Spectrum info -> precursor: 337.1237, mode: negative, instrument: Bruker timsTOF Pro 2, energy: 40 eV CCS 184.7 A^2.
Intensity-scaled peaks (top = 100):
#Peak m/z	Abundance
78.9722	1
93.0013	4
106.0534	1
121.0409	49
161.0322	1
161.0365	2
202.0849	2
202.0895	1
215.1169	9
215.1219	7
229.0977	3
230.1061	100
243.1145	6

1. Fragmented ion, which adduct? [M-H]-
2. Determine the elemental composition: C16H22N2O4S
3. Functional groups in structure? amide, methoxy, aniline nitrogen, sulfonamide, benzene ring
4. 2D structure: CCS(=O)(=O)Nc1ccc(NC(=O)CC2C=CCC2)cc1OC
5. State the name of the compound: 2-(cyclopent-2-en-1-yl)-N-(4-ethanesulfonamido-3-methoxyphenyl)acetamide
